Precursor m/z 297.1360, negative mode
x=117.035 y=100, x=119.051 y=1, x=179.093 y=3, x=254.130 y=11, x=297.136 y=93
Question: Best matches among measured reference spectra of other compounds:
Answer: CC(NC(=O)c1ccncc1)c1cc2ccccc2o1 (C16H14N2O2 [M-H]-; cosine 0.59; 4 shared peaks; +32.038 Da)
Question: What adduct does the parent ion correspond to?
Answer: [M-H]-
Question: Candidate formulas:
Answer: C16H18N4O2 (+1.0 ppm), C13H27FO2S2 (-1.3 ppm), C10H20F2N4O4 (-6.7 ppm), C8H23ClN8S (-7.4 ppm), C9H23N4O5P (+9.0 ppm); 27 CHNOPSFCl formulas within 10 ppm
Question: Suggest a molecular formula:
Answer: C16H18N4O2
Question: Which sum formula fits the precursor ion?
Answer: C16H17N4O2-
Question: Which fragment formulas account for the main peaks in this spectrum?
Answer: 179.093 C8H11N4O-, 117.035 C8H5O-
Question: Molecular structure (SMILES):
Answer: CC(C)c1nnc(CNC(=O)c2coc3ccccc23)n1C
Question: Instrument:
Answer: Bruker timsTOF Pro 2
Question: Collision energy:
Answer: 20 eV
Question: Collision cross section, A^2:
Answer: 176.2
